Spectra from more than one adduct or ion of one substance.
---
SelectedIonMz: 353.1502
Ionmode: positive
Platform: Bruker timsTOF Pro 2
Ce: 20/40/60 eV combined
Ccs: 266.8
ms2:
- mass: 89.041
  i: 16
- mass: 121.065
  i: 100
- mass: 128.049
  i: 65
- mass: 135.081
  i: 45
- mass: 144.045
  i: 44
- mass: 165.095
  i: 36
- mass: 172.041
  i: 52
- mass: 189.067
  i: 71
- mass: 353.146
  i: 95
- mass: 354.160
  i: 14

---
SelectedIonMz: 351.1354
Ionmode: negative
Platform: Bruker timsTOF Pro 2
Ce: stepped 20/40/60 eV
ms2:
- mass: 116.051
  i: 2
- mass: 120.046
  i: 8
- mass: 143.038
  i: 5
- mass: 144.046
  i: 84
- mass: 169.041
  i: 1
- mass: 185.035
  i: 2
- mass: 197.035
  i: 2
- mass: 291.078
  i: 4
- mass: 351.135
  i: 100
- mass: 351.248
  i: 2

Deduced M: 352.1429 from 353.1502 as [M+H]+; 352.1427 from 351.1354 as [M-H]-.
1. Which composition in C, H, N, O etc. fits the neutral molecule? C20H20N2O4
2. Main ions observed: from the [M+H]+ precursor, 189.067 C10H9N2O2+; 172.041 C10H6NO2+; 135.081 C9H11O+; 128.049 C9H6N+; 121.065 C8H9O+
3. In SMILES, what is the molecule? COc1ccc(C(CCO)NC(=O)c2c[nH]c(=O)c3ccccc23)cc1
4. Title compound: N-[3-hydroxy-1-(4-methoxyphenyl)propyl]-1-oxo-1,2-dihydroisoquinoline-4-carboxamide
